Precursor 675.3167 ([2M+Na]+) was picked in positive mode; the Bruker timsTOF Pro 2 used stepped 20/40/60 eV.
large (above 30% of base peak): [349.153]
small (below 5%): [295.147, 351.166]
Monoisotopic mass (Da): 326.1630. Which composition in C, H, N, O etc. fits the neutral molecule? C19H22N2O3. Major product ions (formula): 349.153 C19H22N2NaO3+.
